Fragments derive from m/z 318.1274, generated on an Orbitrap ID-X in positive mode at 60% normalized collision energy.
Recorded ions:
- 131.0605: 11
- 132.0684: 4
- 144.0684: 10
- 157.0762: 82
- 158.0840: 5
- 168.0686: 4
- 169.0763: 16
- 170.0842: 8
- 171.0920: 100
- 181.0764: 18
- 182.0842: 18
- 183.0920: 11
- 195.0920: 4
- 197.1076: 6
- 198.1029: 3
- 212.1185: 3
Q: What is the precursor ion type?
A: [M+H]+
Q: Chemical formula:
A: C16H19N3O2S
Q: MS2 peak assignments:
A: 182.0842 C12H10N2+, 181.0764 C12H9N2+, 171.0920 C11H11N2+, 169.0763 C11H9N2+, 157.0762 C10H9N2+
Q: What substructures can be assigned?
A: sulfonamide; pyridine; piperidine
Q: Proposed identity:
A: 2-[1-(cyclopropanesulfonyl)piperidin-4-yl]-1,8-naphthyridine
Q: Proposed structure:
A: C1CN(S(=O)(=O)C2CC2)CCC1c1ccc2cccnc2n1
